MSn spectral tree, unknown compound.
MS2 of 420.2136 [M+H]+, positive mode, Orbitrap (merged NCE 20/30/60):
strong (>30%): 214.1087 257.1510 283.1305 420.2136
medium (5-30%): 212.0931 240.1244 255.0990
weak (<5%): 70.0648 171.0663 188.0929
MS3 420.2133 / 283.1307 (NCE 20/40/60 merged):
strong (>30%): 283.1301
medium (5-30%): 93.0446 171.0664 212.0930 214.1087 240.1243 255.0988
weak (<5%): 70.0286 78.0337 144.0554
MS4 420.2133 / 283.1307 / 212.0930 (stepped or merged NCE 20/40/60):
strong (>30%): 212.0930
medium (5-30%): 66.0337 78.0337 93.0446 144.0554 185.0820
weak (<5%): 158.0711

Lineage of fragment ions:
C22H26N7O2+, minus C8H11NO gives C14H15N6O+, minus C3H5NO gives C11H10N5+
Question: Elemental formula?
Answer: C22H25N7O2
Question: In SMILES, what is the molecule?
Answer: CCOc1ccccc1NC(=O)N1CCN(c2ccc(Nc3cccnc3)nn2)CC1
